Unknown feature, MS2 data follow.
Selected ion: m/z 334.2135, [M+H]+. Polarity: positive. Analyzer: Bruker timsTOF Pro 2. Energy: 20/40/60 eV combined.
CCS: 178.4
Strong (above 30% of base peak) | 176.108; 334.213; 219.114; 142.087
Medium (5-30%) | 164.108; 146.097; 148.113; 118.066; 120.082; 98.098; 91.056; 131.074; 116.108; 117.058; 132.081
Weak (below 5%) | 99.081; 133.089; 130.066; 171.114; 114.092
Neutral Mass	333.2052
Precursor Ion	C18H28N3O3+
Fragments	219.114 C12H15N2O2+; 176.108 C11H14NO+; 164.108 C10H14NO+; 148.113 C10H14N+; 146.097 C10H12N+; 142.087 C7H12NO2+; 120.082 C8H10N+; 118.066 C8H8N+
Diagnostic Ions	91.056 = benzyl/tropylium
Formula	C18H27N3O3
Rdbe	7
Groups	alcohol, aniline nitrogen, urea, benzene ring, morpholine, pyrrolidine
Name	2-(hydroxymethyl)-2-methyl-N-{[2-(morpholin-4-yl)phenyl]methyl}pyrrolidine-1-carboxamide
Smiles	OCC1(C)CCCN1C(=O)NCc1ccccc1N1CCOCC1
